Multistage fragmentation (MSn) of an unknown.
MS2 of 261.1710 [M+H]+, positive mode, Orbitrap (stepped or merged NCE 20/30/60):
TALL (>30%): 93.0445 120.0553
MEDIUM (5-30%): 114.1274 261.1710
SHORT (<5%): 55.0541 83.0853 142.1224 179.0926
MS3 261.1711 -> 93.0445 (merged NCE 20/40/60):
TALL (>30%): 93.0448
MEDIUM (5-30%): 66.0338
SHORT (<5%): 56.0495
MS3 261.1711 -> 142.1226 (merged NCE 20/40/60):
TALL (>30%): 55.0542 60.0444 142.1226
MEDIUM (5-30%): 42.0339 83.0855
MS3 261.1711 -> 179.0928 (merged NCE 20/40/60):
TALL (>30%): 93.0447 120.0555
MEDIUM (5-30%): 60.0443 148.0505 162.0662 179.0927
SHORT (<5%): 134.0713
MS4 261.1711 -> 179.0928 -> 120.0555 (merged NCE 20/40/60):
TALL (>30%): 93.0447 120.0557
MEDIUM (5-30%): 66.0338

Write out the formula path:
C14H21N4O+ -(C9H16N2O)-> C5H5N2+
C14H21N4O+ -(C6H5N3)-> C8H16NO+
C14H21N4O+ -(C6H10)-> C8H11N4O+ -(C2H5NO)-> C6H6N3+
Suggest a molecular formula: C14H20N4O. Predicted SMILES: CN(C(=O)C1NCc2ncncc21)C1CCCCC1.
